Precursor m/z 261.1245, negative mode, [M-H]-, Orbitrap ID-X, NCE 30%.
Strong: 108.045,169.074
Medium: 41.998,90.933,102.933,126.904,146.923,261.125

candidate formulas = C14H18N2O3 (+0.1 ppm), C12H20F2N2S (+1.0 ppm), C9H19ClN6O (+3.4 ppm), C8H19N6O2P (+4.1 ppm), C11H19FN2O4 (-4.2 ppm); 6 CHNOPSFCl formulas within 5 ppm
formula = C14H18N2O3
fragments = 169.074 C8H11NO3-, 108.045 C6H6NO-, 41.998 CNO-
diagnostic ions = 41.998 = cyanate
smiles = O=C(NOCc1cccnc1)C12CCCC1OCC2
